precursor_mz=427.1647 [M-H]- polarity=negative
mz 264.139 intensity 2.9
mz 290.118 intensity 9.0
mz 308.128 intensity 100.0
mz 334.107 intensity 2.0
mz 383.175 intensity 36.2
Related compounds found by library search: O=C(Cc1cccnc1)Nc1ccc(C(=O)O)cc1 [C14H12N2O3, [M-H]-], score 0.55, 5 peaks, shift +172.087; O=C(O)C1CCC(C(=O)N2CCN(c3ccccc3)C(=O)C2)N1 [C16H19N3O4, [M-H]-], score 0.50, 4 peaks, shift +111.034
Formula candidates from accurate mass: C24H26F2N2OS (-3.3 ppm), C26H24N2O4 (-3.8 ppm), C18H26ClFN6O3 (-4.5 ppm), C26H30ClFS (-4.9 ppm); 84 CHNOPSFCl formulas within 5 ppm
Which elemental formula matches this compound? C26H24N2O4
Which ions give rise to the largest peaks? 383.175 C25H23N2O2-, 308.128 C19H18NO3-, 290.118 C19H16NO2-
RDBE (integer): 16
Which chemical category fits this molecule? Organooxygen compounds / Carbonyl compounds
Any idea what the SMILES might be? O=C(Nc1ccccc1)Nc1ccc(-c2ccc(C(=O)C3CCCC3C(=O)O)cc2)cc1
MS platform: Orbitrap ID-X
Collision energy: 20% (normalized)
